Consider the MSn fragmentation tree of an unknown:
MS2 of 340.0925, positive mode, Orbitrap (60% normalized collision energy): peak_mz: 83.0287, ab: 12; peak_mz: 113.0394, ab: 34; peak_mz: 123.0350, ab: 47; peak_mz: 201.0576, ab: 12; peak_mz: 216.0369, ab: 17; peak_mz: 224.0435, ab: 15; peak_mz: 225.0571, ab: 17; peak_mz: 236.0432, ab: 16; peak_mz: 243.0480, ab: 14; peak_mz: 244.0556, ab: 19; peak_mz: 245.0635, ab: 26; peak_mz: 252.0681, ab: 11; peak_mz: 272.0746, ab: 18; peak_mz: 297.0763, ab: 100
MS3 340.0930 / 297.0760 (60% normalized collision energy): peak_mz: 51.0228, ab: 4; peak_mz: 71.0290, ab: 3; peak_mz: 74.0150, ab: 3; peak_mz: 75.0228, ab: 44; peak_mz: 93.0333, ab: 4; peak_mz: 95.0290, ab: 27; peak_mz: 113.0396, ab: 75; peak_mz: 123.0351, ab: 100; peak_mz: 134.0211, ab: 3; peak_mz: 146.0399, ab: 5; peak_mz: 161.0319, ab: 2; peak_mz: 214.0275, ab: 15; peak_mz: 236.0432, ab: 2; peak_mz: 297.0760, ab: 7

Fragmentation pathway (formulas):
C13H10F4N7+, minus HN3 gives C13H9F4N4+
{"adduct": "[M+H]+", "formula": "C13H9F4N7", "smiles": "FC(F)(F)c1nc(NC)ncc1-c1nnnn1-c1ccc(F)cc1"}
